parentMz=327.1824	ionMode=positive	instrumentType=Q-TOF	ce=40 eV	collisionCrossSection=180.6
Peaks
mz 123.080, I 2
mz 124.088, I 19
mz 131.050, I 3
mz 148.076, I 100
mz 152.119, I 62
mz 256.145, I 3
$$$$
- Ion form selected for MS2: [M+H]+
- Molecular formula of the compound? C18H22N4O2
- Name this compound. N-(5-cyclopropyl-1-ethyl-1H-pyrazol-3-yl)-2,3,4,5-tetrahydro-1,4-benzoxazepine-5-carboxamide
- Suggested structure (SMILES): CCn1nc(NC(=O)C2NCCOc3ccccc32)cc1C1CC1
